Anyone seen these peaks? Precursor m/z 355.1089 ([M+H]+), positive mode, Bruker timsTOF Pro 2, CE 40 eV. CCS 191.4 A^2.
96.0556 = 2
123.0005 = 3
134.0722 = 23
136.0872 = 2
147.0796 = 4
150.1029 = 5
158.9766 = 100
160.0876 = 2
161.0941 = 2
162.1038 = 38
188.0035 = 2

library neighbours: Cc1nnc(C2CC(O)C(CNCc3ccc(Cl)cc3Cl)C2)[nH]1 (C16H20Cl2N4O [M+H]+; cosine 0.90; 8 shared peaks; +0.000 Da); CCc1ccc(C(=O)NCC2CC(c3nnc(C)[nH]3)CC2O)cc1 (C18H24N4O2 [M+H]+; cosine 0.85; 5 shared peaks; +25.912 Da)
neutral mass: 354.1014
candidate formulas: C16H20Cl2N4O (+0.6 ppm), C13H21Cl2FN4O2 (-2.6 ppm), C13H16FN6O3P (+3.0 ppm); 110 CHNOPSFCl formulas within 10 ppm
formula: C16H20Cl2N4O
fragments: 158.9766 C7H5Cl2+; 150.1029 C8H12N3+
smiles: Cc1nnc(C2CC(O)C(CNCc3ccc(Cl)c(Cl)c3)C2)[nH]1
